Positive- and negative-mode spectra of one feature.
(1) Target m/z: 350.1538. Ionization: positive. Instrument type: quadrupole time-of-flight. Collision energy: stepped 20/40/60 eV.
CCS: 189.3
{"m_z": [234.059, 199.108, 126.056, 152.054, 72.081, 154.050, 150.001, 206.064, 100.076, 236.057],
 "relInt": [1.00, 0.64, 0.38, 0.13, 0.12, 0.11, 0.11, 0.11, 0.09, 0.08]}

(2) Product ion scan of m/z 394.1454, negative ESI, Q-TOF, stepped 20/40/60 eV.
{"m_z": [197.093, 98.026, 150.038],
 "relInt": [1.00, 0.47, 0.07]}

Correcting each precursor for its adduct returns 349.1465 from 350.1538 as [M+H]+, 349.1472 from 394.1454 as [M+HCOO]-.
Suggest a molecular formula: C17H23N3O3S
Annotated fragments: from the [M+H]+ precursor, 234.059 C12H12NO2S+, 199.108 C9H15N2O3+, 152.054 C8H10NS+, 126.056 C6H8NO2+, 72.081 C4H10N+
Predicted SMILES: C(=O)(CCC(=O)N1CCSc2ccccc21)NC(C)C(=O)NCC
